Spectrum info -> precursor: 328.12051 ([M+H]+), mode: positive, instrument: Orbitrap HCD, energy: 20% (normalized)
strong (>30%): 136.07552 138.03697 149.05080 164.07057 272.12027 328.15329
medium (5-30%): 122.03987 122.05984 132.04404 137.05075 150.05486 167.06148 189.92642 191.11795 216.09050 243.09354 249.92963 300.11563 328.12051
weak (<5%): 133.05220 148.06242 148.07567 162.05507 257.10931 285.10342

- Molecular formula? C16H14FN5O2
- Proposed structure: COc1ccccc1NC(=O)Cn1nnc(-c2ccccc2F)n1
